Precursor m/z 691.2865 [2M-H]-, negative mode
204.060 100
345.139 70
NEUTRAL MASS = 346.1463
FORMULA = C17H22N4O2S
GROUPS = alcohol, urea, benzene ring
SMILES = N(CC1CCC(O)C1)C(=O)Nc1nnc(-c2cc(C)cc(C)c2)s1
INSTRUMENT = Bruker timsTOF Pro 2
COLLISION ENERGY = 40 eV
CCS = 282.9
